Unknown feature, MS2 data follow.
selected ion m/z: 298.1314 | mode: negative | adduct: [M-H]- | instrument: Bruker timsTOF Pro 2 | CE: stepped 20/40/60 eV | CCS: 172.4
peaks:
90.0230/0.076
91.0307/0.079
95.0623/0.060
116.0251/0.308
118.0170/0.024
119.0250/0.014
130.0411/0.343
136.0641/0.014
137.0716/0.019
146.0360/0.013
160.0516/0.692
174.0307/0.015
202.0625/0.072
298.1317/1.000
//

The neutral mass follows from [M-H]- as 298.1314 + 1.0073 = 299.1387 Da.
Elemental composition C15H17N5O2 (+1.5 ppm, RDBE 10), picked from 25 formulas within 10 ppm.
Here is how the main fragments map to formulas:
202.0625 C10H8N3O2-, loss of C5H8N2
160.0516 C8H6N3O-, loss of C7H10N2O
130.0411 C7H4N3-, loss of C8H12N2O2
116.0251 C6H2N3-, loss of C9H14N2O2
95.0623 C5H7N2-, loss of C10H9N3O2
91.0307 C5H3N2-, loss of C10H13N3O2
90.0230 C5H2N2-, loss of C10H14N3O2
Substructure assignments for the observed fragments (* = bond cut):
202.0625 *C1COCCN1C(=O)c1c[nH]c(C#N)c1
160.0516 *CCN(*)C(=O)c1c[nH]c(C#N)c1
95.0623 *c1c(C)n[nH]c1C
91.0307 *c1c[nH]c(C#N)c1
Final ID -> Cc1n[nH]c(C)c1C1COCCN1C(=O)c1c[nH]c(C#N)c1 | C15H17N5O2
